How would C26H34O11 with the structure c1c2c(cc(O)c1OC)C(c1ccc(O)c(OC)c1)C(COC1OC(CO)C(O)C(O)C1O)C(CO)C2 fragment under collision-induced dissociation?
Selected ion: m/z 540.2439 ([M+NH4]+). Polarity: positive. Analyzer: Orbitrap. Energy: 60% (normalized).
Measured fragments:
strong (>30%): 219.1018 [C13H15O3+] 201.0911 [C13H13O2+] 189.0911 [C12H13O2+] 174.0678 [C11H10O2+]
medium (5-30%): 186.0677 [C12H10O2+] 175.0756 [C11H11O2+] 169.0650 [C12H9O+] 159.0805 [C11H11O+] 157.0648 [C11H9O+] 141.0700 131.0856 129.0699 [C10H9+]
